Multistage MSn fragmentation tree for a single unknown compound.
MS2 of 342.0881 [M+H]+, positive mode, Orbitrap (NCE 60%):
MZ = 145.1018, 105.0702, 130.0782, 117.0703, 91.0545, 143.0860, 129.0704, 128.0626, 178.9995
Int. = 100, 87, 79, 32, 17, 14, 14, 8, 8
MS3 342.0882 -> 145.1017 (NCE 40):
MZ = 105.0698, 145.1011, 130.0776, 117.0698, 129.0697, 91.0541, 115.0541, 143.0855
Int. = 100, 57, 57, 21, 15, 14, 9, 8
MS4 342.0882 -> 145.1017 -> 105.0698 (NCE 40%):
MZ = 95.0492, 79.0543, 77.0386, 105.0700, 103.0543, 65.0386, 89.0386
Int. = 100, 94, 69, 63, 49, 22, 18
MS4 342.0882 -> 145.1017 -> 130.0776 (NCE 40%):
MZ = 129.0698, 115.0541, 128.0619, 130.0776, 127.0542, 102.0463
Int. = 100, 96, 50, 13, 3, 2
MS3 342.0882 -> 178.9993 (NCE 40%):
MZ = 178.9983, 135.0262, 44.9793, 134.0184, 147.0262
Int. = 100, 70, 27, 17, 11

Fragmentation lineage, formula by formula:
C15H15F3N3OS+ -(C4H2F3N3OS)-> C11H13+ -(C3H4)-> C8H9+
C15H15F3N3OS+ -(C4H2F3N3OS)-> C11H13+ -(CH3)-> C10H10+
{"formula": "C15H14F3N3OS", "smiles": "Cc1cc(C)cc(C2(C(=O)Nc3nnc(C(F)(F)F)s3)CC2)c1", "name": "1-(3,5-dimethylphenyl)-N-[5-(trifluoromethyl)-1,3,4-thiadiazol-2-yl]cyclopropane-1-carboxamide"}
